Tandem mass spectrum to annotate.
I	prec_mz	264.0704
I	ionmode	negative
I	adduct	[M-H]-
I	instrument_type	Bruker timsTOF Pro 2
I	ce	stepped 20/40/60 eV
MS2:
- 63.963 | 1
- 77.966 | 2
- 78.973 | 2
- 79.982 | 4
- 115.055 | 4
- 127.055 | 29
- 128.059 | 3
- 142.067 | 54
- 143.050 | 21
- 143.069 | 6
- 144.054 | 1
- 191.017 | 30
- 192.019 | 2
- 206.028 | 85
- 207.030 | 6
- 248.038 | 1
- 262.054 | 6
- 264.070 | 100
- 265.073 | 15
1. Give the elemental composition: C13H15NO3S
2. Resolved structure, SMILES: N(CC(C)O)S(=O)(=O)c1ccc2ccccc2c1
